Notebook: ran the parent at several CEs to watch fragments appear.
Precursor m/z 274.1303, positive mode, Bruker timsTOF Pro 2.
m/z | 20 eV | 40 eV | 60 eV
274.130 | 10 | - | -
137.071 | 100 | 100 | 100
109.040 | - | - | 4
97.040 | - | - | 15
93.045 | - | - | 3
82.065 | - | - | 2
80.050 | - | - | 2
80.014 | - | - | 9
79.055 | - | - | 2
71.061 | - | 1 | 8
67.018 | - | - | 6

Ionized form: [M+H]+
Peak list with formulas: 137.071 C7H9N2O+, 97.040 C4H5N2O+
Molecular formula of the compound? C13H15N5O2
Assigned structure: Cc1nccnc1C(=O)NCc1cc2n(n1)CCCO2
